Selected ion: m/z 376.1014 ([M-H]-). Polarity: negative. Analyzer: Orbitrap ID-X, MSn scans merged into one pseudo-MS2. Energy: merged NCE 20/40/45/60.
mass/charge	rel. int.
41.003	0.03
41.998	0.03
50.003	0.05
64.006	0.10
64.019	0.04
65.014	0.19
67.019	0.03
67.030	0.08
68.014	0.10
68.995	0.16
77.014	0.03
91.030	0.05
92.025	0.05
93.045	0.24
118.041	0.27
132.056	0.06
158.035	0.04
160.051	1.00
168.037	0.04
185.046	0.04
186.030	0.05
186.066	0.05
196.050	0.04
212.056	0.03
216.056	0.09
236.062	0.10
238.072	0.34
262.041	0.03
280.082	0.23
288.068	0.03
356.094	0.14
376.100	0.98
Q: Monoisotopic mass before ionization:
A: 377.1100
Q: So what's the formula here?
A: C17H14F3N5O2
Q: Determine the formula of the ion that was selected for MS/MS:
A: C17H13F3N5O2-
Q: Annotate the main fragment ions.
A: 238.072 C12H8N5O-, 160.051 C8H6N3O-, 93.045 C5H5N2-, 68.995 CF3-, 65.014 C3HN2-
Q: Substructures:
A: amide, pyridine, furan, pyrazole, trifluoromethyl
Q: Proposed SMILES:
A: O=C(Nc1cccnc1)c1cnn2c1NC(c1ccco1)CC2C(F)(F)F
